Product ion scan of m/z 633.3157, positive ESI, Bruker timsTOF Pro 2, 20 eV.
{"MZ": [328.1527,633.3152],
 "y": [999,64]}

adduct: [2M+Na]+
formula: C17H23NO4
fragments: 328.1527 C17H23NNaO4+
